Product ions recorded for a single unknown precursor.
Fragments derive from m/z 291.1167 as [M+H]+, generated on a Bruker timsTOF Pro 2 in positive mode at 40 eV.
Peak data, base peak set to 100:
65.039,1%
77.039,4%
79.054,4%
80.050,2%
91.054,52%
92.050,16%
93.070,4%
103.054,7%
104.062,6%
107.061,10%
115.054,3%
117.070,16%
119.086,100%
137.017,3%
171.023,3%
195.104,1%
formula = C15H18N2O2S
groups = sulfonamide; benzene ring; pyridine
smiles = Cc1cc(C)c(S(=O)(=O)NCc2ccccn2)cc1C
